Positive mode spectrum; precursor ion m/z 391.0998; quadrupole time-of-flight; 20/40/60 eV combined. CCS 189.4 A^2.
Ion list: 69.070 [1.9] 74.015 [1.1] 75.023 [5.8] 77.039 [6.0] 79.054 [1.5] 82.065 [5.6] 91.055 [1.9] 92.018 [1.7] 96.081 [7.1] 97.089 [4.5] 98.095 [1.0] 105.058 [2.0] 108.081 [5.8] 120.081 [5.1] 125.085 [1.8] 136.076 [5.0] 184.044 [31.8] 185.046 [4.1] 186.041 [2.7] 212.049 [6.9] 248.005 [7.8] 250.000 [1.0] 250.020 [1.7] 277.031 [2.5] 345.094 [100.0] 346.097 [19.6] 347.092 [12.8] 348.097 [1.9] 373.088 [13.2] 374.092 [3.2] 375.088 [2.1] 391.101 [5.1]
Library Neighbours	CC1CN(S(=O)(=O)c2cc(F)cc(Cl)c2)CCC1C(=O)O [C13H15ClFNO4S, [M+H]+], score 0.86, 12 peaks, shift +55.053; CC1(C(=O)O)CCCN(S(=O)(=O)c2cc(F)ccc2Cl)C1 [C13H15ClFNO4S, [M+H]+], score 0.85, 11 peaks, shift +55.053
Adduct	[M+H]+
Candidate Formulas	C11H18F4N6OS2 (+1.4 ppm), C15H22N2O6S2 (+1.5 ppm), C18H18F4O3S (+3.2 ppm), C11H22Cl2FN6O2P (+5.7 ppm), C14H25F2O4PS2 (+6.5 ppm); 185 CHNOPSFCl formulas within 10 ppm
Formula	C15H22N2O6S2
Precursor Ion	C15H23N2O6S2+
Fragments	373.088 C15H21N2O5S2+, 345.094 C14H21N2O4S2+, 184.044 C8H10NO2S+
Groups	carboxylic acid; sulfonamide; benzene ring; piperidine
Smiles	CC1CC(C(=O)O)CN(S(=O)(=O)c2ccc(S(=O)(=O)N(C)C)cc2)C1
